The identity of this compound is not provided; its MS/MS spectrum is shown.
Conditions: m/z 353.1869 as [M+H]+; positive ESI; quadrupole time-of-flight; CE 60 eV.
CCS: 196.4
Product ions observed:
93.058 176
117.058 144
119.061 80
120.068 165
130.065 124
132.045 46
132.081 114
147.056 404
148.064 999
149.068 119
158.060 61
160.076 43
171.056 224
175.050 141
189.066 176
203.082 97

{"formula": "C21H24N2O3", "smiles": "CC(Oc1cccc(C(C)(C)C)c1)C(=O)Nc1cccc2c1CNC2=O"}
